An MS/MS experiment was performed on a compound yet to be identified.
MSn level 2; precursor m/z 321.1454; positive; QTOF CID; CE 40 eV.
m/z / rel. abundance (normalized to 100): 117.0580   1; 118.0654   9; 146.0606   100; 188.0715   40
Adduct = [M+H]+
Formula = C16H20N2O5
Smiles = COCCN(CC(=O)O)C(=O)c1ccc2c(c1)CCN2C(C)=O
